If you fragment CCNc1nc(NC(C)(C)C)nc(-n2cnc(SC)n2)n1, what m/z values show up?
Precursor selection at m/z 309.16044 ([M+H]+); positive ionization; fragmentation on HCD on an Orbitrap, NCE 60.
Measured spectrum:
30-100% at m/z 68.02413 [C2H2N3+]	96.05543	137.05696	138.07735 [C5H8N5+]	158.04942	183.04478.
5-30% at m/z 89.01659	208.04018 [C6H6N7S+].
